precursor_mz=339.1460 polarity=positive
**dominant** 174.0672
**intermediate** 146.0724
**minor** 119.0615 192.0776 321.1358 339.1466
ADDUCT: [M+H]+
CANDIDATE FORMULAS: C15H19FN4O4 (-0.9 ppm), C18H18N4O3 (+2.5 ppm), C18H18F4N2 (-5.6 ppm), C11H15FN10O2 (+7.0 ppm); 52 CHNOPSFCl formulas within 10 ppm
FORMULA: C18H18N4O3
RDBE: 12
SMILES: Cc1cc(C)n2ncc(C(=O)NCC(C(=O)O)c3ccccc3)c2n1
INSTRUMENT: Bruker timsTOF Pro 2
COLLISION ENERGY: 20/40/60 eV combined
CCS: 176.5
